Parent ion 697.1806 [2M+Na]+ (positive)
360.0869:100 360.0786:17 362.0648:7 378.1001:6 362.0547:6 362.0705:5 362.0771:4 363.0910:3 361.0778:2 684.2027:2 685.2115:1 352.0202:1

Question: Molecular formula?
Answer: C14H18F3NO3S
Question: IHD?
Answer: 5
Question: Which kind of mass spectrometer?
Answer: Bruker timsTOF Pro 2
Question: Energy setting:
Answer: 20 eV
Question: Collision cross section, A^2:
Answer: 242.2
